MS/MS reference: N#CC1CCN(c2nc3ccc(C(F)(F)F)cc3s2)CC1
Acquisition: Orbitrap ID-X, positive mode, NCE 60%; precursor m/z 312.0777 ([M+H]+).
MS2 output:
[55.054 198] [67.054 142] [68.049 116] [93.057 91] [94.065 211] [192.009 85] [204.009 161] [218.012 168] [219.020 110] [231.020 999] [243.020 92] [257.035 476] [283.051 76] [285.067 102] [295.051 209] [312.078 526]
